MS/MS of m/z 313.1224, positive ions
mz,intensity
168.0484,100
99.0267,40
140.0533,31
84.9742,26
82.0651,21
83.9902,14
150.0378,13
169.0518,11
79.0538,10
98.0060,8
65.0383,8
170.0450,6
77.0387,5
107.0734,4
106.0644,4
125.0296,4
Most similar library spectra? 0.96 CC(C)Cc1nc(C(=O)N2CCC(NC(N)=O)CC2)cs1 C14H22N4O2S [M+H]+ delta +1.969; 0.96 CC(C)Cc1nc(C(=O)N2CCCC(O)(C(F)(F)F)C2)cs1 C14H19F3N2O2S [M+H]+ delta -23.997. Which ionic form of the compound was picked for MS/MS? [M+H]+. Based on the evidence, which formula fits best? C14H20N2O4S. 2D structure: c1(CC(C)C)nc(C(=O)N2CCOC(CC(=O)O)C2)cs1. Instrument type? Bruker timsTOF Pro 2. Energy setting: 60 eV. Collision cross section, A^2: 171.7.
